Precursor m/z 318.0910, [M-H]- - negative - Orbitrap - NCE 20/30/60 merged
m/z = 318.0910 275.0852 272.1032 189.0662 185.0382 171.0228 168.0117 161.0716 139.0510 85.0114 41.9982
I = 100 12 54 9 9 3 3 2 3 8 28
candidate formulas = C11H21F3NO2PS (0.0 ppm), C8H20ClFN5O3P (+2.0 ppm), C15H17N3O3S (-2.5 ppm); 30 CHNOPSFCl formulas within 5 ppm
formula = C15H17N3O3S
precursor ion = C15H16N3O3S-
diagnostic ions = 41.9982 = cyanate
smiles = O=C(CN1C(=O)NC2(CCSC2)C1=O)NCc1ccccc1
